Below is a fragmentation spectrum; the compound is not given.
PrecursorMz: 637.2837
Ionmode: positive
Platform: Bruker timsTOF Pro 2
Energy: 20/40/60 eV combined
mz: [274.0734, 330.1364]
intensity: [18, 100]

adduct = [2M+Na]+
formula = C14H21N5OS
smiles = CCc1cnc(CN(C)C(=O)c2cn(C(C)(C)C)nn2)s1
name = 1-tert-butyl-N-[(5-ethyl-1,3-thiazol-2-yl)methyl]-N-methyl-1H-1,2,3-triazole-4-carboxamide
